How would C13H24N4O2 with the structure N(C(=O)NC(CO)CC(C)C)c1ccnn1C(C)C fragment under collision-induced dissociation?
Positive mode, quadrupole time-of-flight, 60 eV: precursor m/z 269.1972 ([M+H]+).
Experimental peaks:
# Ion m/z;Abund
84.057;100
110.036;91
82.041;28
